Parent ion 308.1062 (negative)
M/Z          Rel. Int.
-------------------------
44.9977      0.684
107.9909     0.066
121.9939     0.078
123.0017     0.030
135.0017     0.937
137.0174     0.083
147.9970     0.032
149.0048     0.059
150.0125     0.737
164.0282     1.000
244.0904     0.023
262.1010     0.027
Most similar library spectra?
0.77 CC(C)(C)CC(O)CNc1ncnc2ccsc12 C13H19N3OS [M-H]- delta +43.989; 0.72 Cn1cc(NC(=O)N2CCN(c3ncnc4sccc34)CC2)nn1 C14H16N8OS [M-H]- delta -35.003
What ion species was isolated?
[M+HCOO]-
Possible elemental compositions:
C5H16ClF2N7O (+2.7 ppm), C13H17N3OS (-4.7 ppm), C7H16F3N3O4 (-4.9 ppm); 10 CHNOPSFCl formulas within 5 ppm
Best-fit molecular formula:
C13H17N3OS
Q: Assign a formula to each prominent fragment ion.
164.0282 C7H6N3S-, 150.0125 C6H4N3S-, 135.0017 C6H3N2S-
Please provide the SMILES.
C1CCCCC1(O)CNc1ncnc2sccc12
Instrument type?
Orbitrap ID-X
Energy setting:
60% (normalized)
